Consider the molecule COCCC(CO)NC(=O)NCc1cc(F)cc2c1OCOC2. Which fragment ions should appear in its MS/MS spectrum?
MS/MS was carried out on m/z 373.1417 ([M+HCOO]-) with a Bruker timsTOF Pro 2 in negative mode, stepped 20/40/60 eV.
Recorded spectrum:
strong (>30%): 327.1363
medium (5-30%): 178.0306 208.0417 144.0666 277.0992
weak (<5%): 125.0409 152.0522 150.0358
